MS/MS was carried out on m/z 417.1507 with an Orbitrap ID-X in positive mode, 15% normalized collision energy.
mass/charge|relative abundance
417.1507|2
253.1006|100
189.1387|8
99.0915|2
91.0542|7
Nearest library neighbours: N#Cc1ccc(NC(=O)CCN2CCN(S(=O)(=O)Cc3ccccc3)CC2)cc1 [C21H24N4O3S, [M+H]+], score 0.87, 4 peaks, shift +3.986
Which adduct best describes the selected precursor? [M+H]+
Formula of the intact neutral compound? C19H21FN6O2S
Which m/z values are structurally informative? 91.0542 = benzyl/tropylium
Structural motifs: tertiary amine, sulfonamide, benzene ring, piperazine, aryl fluoride
Identify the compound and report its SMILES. O=S(=O)(Cc1ccccc1)N1CCN(Cc2nnnn2-c2cccc(F)c2)CC1
